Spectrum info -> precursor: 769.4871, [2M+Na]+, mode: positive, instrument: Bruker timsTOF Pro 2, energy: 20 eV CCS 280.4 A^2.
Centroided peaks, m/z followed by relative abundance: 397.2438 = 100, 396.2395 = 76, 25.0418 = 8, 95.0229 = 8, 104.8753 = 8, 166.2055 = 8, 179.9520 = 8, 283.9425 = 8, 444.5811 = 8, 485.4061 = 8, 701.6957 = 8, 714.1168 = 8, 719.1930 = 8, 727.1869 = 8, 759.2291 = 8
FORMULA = C20H31N5O2
FRAGMENTS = 95.0229 C4H3N2O+
SMILES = O=C(C1CNCCO1)N1CCCC(CN2CCN(c3ccccn3)CC2)C1
